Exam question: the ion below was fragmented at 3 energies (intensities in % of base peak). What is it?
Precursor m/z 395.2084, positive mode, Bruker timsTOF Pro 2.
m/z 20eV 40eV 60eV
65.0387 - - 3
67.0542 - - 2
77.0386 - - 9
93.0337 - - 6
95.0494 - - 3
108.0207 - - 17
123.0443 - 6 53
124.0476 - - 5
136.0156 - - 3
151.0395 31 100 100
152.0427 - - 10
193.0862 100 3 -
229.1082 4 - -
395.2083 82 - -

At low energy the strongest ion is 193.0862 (C11H13O3+), but at high energy 151.0395 (C8H7O3+) outgrows it.
1. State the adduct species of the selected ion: [M+H]+
2. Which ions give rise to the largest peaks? 193.0862 C11H13O3+; 151.0395 C8H7O3+; 123.0443 C7H7O2+
3. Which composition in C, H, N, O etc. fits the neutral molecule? C22H26N4O3
4. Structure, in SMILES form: COc1cc(C(=O)N2CCC(c3nnc4ccccn34)CC2)ccc1OC(C)C
